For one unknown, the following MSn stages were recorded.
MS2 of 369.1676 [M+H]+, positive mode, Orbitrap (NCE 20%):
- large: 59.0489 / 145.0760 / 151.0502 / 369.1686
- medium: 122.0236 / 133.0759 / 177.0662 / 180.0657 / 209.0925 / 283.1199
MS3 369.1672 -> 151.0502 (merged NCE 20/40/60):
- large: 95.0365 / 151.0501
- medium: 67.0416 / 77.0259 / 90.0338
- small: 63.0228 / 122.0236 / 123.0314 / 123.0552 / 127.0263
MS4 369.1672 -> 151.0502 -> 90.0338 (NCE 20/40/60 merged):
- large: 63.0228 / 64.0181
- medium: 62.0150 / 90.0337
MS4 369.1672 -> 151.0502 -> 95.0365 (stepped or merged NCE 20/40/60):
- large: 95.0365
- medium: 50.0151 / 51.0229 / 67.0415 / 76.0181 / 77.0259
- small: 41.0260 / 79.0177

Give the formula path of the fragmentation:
C18H21N6O3+ -(C11H14N4O)-> C7H7N2O2+ -(CH3NO2)-> C6H4N+
C18H21N6O3+ -(C11H14N4O)-> C7H7N2O2+ -(C2H2NO)-> C5H5NO+
- Assigned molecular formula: C18H20N6O3
- Which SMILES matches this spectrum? COCCOc1cc(C(=O)NCc2nnnn2-c2ccc(C)cc2)ccn1
